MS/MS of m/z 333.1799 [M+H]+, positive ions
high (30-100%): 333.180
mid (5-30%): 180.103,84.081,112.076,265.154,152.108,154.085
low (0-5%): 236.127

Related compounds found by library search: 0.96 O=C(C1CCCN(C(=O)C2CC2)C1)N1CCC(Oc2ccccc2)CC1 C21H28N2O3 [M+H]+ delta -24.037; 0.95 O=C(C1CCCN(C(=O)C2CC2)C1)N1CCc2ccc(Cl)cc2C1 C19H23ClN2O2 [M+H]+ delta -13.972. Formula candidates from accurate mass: C16H23F3N2O2 (+4.4 ppm), C13H27F3N2O2S (-5.8 ppm), C9H20F4N8O (+9.0 ppm); 36 CHNOPSFCl formulas within 10 ppm. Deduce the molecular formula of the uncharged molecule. C16H23F3N2O2. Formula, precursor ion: C16H24F3N2O2+. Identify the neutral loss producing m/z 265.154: C4H4O. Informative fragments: 84.081 = tetrahydropyridinium (piperidine type). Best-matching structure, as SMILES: O=C(C1CC1)N1CCCC(C(=O)N2CCCC(C(F)(F)F)C2)C1. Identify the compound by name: 1-(1-cyclopropanecarbonylpiperidine-3-carbonyl)-3-(trifluoromethyl)piperidine. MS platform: Bruker timsTOF Pro 2. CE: stepped 20/40/60 eV.
